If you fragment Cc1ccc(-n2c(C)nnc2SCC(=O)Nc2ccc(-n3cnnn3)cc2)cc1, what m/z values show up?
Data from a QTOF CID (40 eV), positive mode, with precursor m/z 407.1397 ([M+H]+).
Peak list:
248.0679[8]; 246.0702[100] <C12H12N3OS+>; 218.0750[48] <C11H12N3S+>; 206.0744[14] <C10H12N3S+>; 204.0593[10] <C10H10N3S+>; 177.0466[6]; 174.1031[11] <C10H12N3+>; 163.0333[8]
157.0643[5]; 144.0558[9]; 133.0525[6]; 69.0447[49]
